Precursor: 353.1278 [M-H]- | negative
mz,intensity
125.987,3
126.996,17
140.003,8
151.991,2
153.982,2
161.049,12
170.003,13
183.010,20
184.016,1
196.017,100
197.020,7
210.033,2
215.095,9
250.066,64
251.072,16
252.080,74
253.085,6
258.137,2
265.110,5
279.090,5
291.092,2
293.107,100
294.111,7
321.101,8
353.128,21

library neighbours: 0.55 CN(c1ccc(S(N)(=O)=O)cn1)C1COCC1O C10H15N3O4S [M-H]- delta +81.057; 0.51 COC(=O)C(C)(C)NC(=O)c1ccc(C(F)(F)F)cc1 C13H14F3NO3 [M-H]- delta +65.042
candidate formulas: C17H23ClN2O4 (+1.2 ppm), C13H16F2N8O2 (-3.8 ppm), C18H18N4O4 (+6.4 ppm), C12H20F6N2O3 (-7.7 ppm); 73 CHNOPSFCl formulas within 10 ppm
formula: C17H23ClN2O4
precursor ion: C17H22ClN2O4-
smiles: COc1cc(Cl)ccc1C(=O)N1CCCC(N(C)CC(=O)O)CC1
instrument: Bruker timsTOF Pro 2
collision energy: 40 eV
ccs: 183.2
